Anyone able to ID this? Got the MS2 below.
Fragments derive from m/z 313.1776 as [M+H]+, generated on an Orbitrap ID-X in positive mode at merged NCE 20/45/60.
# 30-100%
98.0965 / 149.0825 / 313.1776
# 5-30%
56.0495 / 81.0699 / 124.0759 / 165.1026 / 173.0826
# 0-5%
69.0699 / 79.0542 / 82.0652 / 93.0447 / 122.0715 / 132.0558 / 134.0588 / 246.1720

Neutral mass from [M+H]+: 313.1776 - 1.0073 = 312.1703 Da.
Neutral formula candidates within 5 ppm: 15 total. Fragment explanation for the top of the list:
C8H22ClFN10 +0.6 ppm, 33%
C16H20N6O +1.5 ppm, 100%
C13H21FN6O2 -2.2 ppm, 89%
C14H25N4O2P -3.8 ppm, 88%
C15H25ClN4O -4.4 ppm, 87%
Of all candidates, C16H20N6O explains the product ions best (+1.5 ppm, RDBE 10).
Explaining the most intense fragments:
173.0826 C9H9N4+, loss of C7H12N2O
165.1026 C9H13N2O+, loss of C7H8N4
149.0825 C7H9N4+, loss of C9H12N2O
134.0588 C6H6N4+, loss of C10H15N2O
124.0759 C7H10NO+, loss of C9H11N5
98.0965 C6H12N+, loss of C10H9N5O
93.0447 C5H5N2+, loss of C11H16N4O
81.0699 C6H9+, loss of C10H12N6O
56.0495 C3H6N+, loss of C13H15N5O
Candidate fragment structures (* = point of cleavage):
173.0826 *CC(*)N(C)c1ncnc2[nH]ccc12
165.1026 *C1CN(C(=O)CC#N)CCC1C
149.0825 *N(C)c1ncnc2[nH]ccc12
134.0588 *N(*)c1ncnc2[nH]ccc12
Output: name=Tofacitinib; formula=C16H20N6O; smiles=c12ncnc(N(C)C3CN(C(=O)CC#N)CCC3C)c1cc[nH]2
